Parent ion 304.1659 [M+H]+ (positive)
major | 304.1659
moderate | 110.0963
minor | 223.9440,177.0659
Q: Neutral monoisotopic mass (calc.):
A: 303.1583
Q: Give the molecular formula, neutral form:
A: C16H21N3O3
Q: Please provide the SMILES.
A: CN(C(=O)Cc1ccc([N+](=O)[O-])cc1)C1CN2CCC1CC2
Q: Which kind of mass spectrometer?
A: Orbitrap ID-X
Q: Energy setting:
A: NCE 20
